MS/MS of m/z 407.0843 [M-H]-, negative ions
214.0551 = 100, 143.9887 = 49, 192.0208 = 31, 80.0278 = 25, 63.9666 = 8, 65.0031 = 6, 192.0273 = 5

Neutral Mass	408.0911
Candidate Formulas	C15H22FN2O6PS (-1.1 ppm), C19H21ClN2O4S (+1.3 ppm), C12H20F3N2O8P (+1.6 ppm), C15H14F2N8O2S (-3.1 ppm), C22H23Cl2FS (+8.4 ppm); 226 CHNOPSFCl formulas within 10 ppm
Formula	C19H21ClN2O4S
Fragments	214.0551 C9H12NO3S-; 192.0208 C10H7ClNO-; 65.0031 C4HO-
Smiles	Cc1oc(C(=O)NC2CC2c2cccc(Cl)c2)cc1S(=O)(=O)N1CCCC1
Instrument	Bruker timsTOF Pro 2
Collision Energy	40 eV
Ccs	195.9
